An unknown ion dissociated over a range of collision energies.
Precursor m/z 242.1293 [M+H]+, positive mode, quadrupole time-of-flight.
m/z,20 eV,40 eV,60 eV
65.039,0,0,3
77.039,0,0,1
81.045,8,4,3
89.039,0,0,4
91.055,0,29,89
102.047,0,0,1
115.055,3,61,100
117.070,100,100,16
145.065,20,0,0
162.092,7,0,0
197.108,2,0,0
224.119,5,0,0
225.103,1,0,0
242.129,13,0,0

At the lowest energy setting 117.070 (C9H9+) is the base peak; at the highest, 115.055 (C9H7+) is.
Q: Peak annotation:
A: 145.065 C10H9O+, 117.070 C9H9+, 115.055 C9H7+, 91.055 C7H7+
Q: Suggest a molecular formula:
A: C14H15N3O
Q: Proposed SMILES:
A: O=C(NCc1cc[nH]n1)C1(c2ccccc2)CC1
